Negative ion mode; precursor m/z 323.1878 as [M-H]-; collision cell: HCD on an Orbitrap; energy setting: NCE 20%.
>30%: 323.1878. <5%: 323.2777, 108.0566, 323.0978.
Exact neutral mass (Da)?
324.1950
Molecular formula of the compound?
C19H24N4O
